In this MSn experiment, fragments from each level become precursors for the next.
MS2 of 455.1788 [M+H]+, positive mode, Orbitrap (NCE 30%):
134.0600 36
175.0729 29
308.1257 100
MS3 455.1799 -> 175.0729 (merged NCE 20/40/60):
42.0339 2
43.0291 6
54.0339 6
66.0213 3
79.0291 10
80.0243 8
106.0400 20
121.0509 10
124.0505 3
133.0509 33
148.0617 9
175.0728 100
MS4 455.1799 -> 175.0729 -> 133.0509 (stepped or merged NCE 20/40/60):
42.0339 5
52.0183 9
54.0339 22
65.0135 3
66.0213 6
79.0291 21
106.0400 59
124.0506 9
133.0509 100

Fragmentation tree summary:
C20H23N8O5+ -(C13H16N2O5)-> C7H7N6+ -(CH2N2)-> C6H5N4+
Q: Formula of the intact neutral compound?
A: C20H22N8O5
Q: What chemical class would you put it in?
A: Amino acids, peptides, and analogues
Q: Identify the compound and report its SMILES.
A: O=C(O)C(CCC(=O)O)NC(=O)c1ccc(N(C)Cc2cnc3nc(N)nc(N)c3n2)cc1
Q: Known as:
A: methotrexate
